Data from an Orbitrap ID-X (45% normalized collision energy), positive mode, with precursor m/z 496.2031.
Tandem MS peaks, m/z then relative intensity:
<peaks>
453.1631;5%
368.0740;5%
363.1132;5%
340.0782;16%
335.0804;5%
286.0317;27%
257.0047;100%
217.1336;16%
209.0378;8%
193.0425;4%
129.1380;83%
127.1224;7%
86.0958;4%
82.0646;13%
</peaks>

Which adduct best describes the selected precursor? [M+H]+
Proposed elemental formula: C22H33N5O4S2
Structural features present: amide, tertiary amine, sulfonamide, piperidine, piperazine, thiophene
Candidate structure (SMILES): CCCN1CCN(C(=O)C2CCN(S(=O)(=O)c3cc(-c4noc(CC)n4)sc3C)CC2)CC1
